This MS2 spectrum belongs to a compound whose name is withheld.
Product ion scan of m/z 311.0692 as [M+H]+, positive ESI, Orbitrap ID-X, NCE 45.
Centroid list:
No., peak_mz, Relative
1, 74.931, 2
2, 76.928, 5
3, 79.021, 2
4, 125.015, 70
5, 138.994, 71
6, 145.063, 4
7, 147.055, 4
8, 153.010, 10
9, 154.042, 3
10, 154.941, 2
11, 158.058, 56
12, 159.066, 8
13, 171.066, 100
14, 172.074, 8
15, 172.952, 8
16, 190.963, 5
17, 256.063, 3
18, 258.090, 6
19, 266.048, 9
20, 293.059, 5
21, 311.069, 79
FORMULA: C16H11ClN4O
GROUPS: ketone, benzene ring, imidazole, aryl chloride
SMILES: O=C(Cn1c2ccccc2n2ncnc12)c1ccc(Cl)cc1
